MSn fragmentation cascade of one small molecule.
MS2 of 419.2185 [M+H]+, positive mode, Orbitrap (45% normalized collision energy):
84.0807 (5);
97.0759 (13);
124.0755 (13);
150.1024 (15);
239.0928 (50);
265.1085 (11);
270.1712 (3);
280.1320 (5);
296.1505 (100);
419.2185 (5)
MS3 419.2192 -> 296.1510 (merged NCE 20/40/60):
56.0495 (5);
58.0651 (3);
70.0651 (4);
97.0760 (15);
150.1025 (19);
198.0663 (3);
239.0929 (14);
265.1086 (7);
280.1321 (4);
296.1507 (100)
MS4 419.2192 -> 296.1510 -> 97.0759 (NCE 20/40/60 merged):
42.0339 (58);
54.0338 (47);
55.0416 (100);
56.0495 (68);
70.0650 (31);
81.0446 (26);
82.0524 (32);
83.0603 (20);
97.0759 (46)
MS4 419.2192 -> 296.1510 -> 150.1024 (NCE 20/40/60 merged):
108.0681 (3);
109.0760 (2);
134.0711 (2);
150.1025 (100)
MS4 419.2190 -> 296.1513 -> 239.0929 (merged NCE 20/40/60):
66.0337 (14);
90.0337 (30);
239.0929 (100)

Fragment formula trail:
C23H27N6O2+ -(C7H9NO)-> C16H18N5O+ -(C11H9N3O)-> C5H9N2+
C23H27N6O2+ -(C7H9NO)-> C16H18N5O+ -(C8H6N2O)-> C8H12N3+
C23H27N6O2+ -(C7H9NO)-> C16H18N5O+ -(C3H7N)-> C13H11N4O+
1. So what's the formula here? C23H26N6O2
2. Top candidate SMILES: COc1ccccc1NC(=O)Nc1cccc(-c2ccc(N3CCN(C)CC3)nn2)c1
